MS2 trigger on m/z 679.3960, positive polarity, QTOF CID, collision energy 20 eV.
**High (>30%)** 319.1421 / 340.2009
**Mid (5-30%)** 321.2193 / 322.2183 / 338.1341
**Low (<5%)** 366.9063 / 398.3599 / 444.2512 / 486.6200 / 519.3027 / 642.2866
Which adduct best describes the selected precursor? [2M+H]+
Write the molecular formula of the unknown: C20H25N3O2
Give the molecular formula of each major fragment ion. 340.2009 C20H26N3O2+
